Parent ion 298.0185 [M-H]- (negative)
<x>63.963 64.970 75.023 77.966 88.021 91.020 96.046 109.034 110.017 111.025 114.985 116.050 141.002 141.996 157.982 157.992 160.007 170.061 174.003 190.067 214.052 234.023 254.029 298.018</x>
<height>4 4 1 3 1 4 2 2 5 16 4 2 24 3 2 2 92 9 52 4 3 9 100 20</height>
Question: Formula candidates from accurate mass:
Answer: C12H10FNO5S (-2.0 ppm), C6H9F4NO8 (-2.2 ppm), C12H7F2NO6 (+5.5 ppm), C7H14Cl2F3N3S (+6.7 ppm), C14H12Cl2FNO (-7.4 ppm); 56 CHNOPSFCl formulas within 10 ppm
Question: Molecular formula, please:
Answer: C12H10FNO5S
Question: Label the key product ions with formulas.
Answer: 254.029 C11H9FNO3S-, 174.003 C6H5FNO2S-, 160.007 C5H6NO3S-, 141.002 C6H5O2S-, 111.025 C6H4FO-
Question: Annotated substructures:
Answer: carboxylic acid; sulfonamide; benzene ring; furan; aryl fluoride
Question: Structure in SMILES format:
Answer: O=C(O)c1ccc(F)c(S(=O)(=O)NCc2ccco2)c1
Question: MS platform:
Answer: Bruker timsTOF Pro 2
Question: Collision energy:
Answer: stepped 20/40/60 eV
Question: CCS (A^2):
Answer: 222.3
